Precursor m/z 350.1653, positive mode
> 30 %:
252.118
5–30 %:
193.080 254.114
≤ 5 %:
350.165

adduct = [M+H]+
formula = C16H23N5O2S
fragments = 252.118 C12H18N3OS+; 193.080 C10H13N2S+
smiles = CCc1noc(C(C)N2CCC(NC(C)=O)(c3nc(C)cs3)C2)n1
instrument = Bruker timsTOF Pro 2
collision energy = 20 eV
ccs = 182.8
